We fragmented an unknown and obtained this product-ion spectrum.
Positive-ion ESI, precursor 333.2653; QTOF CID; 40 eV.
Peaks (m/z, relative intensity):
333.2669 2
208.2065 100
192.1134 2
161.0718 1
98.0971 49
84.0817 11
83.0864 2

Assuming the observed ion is [M+H]+, M is 333.2653 - 1.0073 = 332.2580 Da.
Formula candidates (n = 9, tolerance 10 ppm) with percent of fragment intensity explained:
C19H32N4O +1.2 ppm, 100%
C16H33FN4O2 -2.2 ppm, 99%
C17H37N2O2P -3.7 ppm, 100%
C12H29FN10 +5.9 ppm, 38%
C16H36N4OS -8.9 ppm, 98%
Tied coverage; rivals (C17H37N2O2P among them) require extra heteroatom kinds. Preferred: C19H32N4O, +1.2 ppm, RDBE 6.
Can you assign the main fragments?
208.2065 C14H26N+, loss of C5H7N3O
98.0971 C6H12N+, loss of C13H21N3O
84.0817 C5H10N+, loss of C14H23N3O; tetrahydropyridinium (piperidine type)
Q: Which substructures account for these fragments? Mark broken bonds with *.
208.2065 *C1CCCN(CCC2CCCCCC2)C1
98.0971 *CN1CCCC(*)C1
84.0817 *C1CCCN(*)C1
The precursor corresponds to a C19H32N4O species with structure CNC(=O)c1ccn(C2CCCN(CCC3CCCCCC3)C2)n1.
